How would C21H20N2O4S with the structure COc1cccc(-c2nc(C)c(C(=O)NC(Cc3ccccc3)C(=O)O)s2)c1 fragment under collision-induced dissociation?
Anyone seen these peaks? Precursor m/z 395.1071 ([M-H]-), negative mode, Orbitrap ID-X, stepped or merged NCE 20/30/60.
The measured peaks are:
395.105|13% C21H19N2O4S-
351.115|3% C20H19N2O2S-
260.061|5%
248.037|4%
204.047|70%
190.049|3% C10H8NO3-
166.032|2%
147.044|2% C9H7O2-
146.060|23% C9H8NO-
91.054|5% C7H7-
70.995|100%
